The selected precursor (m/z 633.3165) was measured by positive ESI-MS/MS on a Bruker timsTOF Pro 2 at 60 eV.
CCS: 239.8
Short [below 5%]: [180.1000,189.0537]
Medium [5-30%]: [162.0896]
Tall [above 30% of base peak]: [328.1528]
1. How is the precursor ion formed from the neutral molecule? [2M+Na]+
2. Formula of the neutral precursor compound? C17H23NO4
3. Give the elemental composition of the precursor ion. C34H46N2NaO8+
4. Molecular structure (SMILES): COc1ccc(CC(=O)N2CCCCC2CCC(=O)O)cc1
5. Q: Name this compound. 3-{1-[2-(4-methoxyphenyl)acetyl]piperidin-2-yl}propanoic acid
